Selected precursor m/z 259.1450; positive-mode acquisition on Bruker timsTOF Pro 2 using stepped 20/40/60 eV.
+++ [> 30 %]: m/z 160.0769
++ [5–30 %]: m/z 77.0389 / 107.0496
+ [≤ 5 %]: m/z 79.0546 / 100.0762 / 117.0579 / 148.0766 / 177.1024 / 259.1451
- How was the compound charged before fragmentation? [M+H-H2O]+
- Empirical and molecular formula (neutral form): C15H20N2O3
- Identify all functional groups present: amide, benzene ring
- Write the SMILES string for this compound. c12cc(C(=O)NCC(=O)NC(C)(C)C)ccc1COC2
